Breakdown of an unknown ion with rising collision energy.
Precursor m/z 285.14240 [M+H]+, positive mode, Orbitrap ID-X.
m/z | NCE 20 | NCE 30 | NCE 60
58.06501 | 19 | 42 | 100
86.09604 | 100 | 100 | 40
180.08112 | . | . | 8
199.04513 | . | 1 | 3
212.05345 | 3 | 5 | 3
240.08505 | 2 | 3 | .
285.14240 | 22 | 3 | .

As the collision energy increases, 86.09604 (C5H12N+) gives way to 58.06501 (C3H8N+) as the dominant ion.
fragments	86.09604 C5H12N+, 58.06501 C3H8N+
formula	C17H20N2S
class	Organoheterocyclic compounds > Benzothiazines > Phenothiazines
smiles	CN(C)CCCN1c2ccccc2Sc2ccccc21
name	promazine
